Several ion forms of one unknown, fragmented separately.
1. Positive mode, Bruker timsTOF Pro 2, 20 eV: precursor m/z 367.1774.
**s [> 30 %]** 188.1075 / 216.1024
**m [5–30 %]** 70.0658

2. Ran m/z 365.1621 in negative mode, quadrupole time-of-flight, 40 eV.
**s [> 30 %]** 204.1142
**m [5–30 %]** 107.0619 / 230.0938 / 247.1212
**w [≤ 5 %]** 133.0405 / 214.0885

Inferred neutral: 366.1701 from 367.1774 as [M+H]+; 366.1694 from 365.1621 as [M-H]-
1. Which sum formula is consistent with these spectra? C20H22N4O3
2. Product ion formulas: from the [M-H]- precursor, 247.1212 C12H15N4O2-, 230.0938 C12H12N3O2-, 204.1142 C11H14N3O-, 107.0619 C6H7N2-
3. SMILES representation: O=C(Nc1cccc(NC(N)=O)c1)C1CCCN1C(=O)Cc1ccccc1
